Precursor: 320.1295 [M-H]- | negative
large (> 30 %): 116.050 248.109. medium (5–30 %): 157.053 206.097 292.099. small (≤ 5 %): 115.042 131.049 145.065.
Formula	C20H19NO3
Smiles	O=C(O)c1ccc(CCC(=O)N2C3CCC2c2ccccc23)cc1
Instrument	Bruker timsTOF Pro 2
Collision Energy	40 eV
Ccs	180.7
